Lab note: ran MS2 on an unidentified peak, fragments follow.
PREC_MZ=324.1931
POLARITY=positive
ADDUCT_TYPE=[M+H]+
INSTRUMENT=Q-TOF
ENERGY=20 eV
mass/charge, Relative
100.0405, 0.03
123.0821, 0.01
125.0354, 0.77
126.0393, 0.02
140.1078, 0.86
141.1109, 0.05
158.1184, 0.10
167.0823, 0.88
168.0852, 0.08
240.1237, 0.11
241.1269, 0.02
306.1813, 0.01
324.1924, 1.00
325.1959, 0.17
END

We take [M+H]+, so the intact neutral weighs 324.1931 - 1.0073 = 323.1858 Da.
Entry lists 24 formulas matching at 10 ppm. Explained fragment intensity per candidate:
C9H25N9O2S +2.0 ppm, 38%
C16H25N3O4 +4.1 ppm, 89%
C10H26N7O3P +7.3 ppm, 39%
C9H22FN9O3 +8.8 ppm, 39%
C13H27ClFN5O -9.3 ppm, 81%
A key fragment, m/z 158.1184, matches C8H16NO2+ derived from C16H25N3O4 and has no counterpart in C13H27ClFN5O.
Formula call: C16H25N3O4 | +4.1 ppm | RDBE 6
Assign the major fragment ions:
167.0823 C8H11N2O2+, loss of C8H15NO2
158.1184 C8H16NO2+, loss of C8H10N2O2
140.1078 C8H14NO+, loss of C8H12N2O3
125.0354 C5H5N2O2+, loss of C11H21NO2
100.0405 C4H6NO2+, loss of C12H20N2O2
Substructures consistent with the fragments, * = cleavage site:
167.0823 *C(=O)CCc1nc(C(C)C)no1
158.1184 *N1CCCCC1CCC(=O)O
125.0354 *C(=O)CCc1nc(*)no1
With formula C16H25N3O4, the structure that explains the spectrum is CC(C)c1noc(CCC(=O)N2CCCCC2CCC(=O)O)n1.
